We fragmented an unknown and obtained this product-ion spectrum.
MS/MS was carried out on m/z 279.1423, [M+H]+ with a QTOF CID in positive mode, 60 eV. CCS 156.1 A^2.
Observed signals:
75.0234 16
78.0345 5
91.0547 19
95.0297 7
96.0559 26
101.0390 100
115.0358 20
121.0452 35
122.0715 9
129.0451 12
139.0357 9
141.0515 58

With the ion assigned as [M+H]+, the free molecule has mass 279.1423 - 1.0073 = 278.1350.
Candidates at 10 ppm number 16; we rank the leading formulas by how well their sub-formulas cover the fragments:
C14H16F2N4 +2.6 ppm, 98%
C9H14N10O -0.7 ppm, 61%
C11H17F3N4O -1.5 ppm, 44%
Unlike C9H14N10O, C14H16F2N4 can explain m/z 121.0452, namely as C8H6F+.
Fragment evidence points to C14H16F2N4; deviation +2.6 ppm, 8 rings plus double bonds.
Observed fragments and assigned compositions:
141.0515 C8H7F2+, loss of C6H10N4
139.0357 C8H5F2+, loss of C6H12N4
122.0715 C6H8N3+, loss of C8H9F2N
121.0452 C8H6F+, loss of C6H11FN4
115.0358 C6H5F2+, loss of C8H12N4
101.0390 C8H5+, loss of C6H12F2N4
96.0559 C4H6N3+, loss of C10H11F2N
91.0547 C7H7+, loss of C7H10F2N4; benzyl/tropylium
75.0234 C6H3+, loss of C8H14F2N4
Candidate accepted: Fc1ccc(CCNC2CCc3ncnn3C2)cc1F, C14H16F2N4.
